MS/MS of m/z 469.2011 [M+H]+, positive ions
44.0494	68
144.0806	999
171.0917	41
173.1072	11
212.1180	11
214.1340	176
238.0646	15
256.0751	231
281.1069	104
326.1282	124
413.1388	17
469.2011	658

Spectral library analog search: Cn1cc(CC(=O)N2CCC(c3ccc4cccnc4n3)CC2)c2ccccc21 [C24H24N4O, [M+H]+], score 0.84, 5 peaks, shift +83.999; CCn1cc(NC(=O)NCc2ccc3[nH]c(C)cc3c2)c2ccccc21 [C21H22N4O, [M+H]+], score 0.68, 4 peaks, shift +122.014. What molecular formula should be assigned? C23H28N6O3S. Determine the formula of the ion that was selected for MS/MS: C23H29N6O3S+. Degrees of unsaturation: 13. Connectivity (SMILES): CCC(C)n1nnc2cc(S(=O)(=O)N(C)CC(=O)NCCc3c[nH]c4ccccc34)ccc21. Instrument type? Orbitrap ID-X. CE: NCE 20.
